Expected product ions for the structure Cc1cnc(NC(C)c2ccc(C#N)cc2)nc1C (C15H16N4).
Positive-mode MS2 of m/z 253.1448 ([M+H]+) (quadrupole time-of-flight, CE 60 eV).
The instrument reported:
75.024(0.02) [C6H3+]
77.040(0.65) [C6H5+]
80.051(0.34)
82.066(0.09)
92.038(0.11) [C5H4N2+]
101.039(0.03) [C8H5+]
102.035(0.06) [C7H4N+]
102.047(0.06) [C8H6+]
103.055(1.00) [C8H7+]
104.050(0.18) [C7H6N+]
105.045(0.02) [C6H5N2+]
107.061(0.39) [C6H7N2+]
124.088(0.27) [C6H10N3+]
128.050(0.08) [C9H6N+]
130.066(0.17) [C9H8N+]
